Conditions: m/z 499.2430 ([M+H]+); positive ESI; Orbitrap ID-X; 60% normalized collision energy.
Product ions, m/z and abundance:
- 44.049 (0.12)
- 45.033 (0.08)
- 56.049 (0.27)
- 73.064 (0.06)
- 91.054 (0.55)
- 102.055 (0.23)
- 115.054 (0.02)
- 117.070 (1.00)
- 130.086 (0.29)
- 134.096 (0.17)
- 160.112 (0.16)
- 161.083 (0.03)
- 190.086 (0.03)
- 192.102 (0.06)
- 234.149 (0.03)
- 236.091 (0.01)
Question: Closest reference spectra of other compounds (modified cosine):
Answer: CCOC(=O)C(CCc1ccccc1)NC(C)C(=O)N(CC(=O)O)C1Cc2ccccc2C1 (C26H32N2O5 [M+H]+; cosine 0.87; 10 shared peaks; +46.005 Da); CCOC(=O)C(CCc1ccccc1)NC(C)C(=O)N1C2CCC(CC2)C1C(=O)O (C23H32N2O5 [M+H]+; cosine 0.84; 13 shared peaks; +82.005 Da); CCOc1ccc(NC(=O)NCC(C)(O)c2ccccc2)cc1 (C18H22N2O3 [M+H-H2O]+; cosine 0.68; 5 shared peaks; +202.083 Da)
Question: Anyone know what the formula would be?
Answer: C27H34N2O7
Question: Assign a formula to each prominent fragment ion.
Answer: 130.086 C6H12NO2+, 117.070 C9H9+, 91.054 C7H7+
Question: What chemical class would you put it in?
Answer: Organic acids and derivatives > Carboxylic acids and derivatives > Amino acids, peptides, and analogues
Question: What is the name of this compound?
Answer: Moexipril
Question: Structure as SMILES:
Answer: CCOC(=O)C(CCc1ccccc1)NC(C)C(=O)N1Cc2cc(OC)c(OC)cc2CC1C(=O)O
